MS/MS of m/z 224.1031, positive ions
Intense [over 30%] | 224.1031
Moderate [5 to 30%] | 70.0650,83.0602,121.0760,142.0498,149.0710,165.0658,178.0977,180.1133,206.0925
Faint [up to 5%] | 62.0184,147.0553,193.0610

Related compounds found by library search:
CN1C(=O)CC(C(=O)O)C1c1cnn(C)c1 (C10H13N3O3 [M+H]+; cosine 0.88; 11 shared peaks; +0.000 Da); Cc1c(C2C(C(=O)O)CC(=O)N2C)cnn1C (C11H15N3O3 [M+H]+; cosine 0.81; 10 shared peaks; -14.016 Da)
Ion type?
[M+H]+
Possible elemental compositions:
C10H13N3O3 (+0.6 ppm), C8H15F2N3S (+1.6 ppm), C5H14ClN7O (+4.4 ppm), C7H14FN3O4 (-4.5 ppm)
Determine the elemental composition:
C10H13N3O3
In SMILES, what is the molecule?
c1cc(C2C(C(=O)O)CC(=O)N2C)n(C)n1
Which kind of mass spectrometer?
Orbitrap ID-X
Which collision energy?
NCE 20%
